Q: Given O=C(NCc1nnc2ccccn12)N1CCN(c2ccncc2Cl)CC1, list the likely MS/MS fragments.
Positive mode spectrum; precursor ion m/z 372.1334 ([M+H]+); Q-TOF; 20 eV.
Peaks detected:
strong (>30%): 175.062 [C8H7N4O+] 198.080 [C9H13ClN3+] 372.134 [C17H19ClN7O+]
medium (5-30%): 132.055 [C7H6N3+]
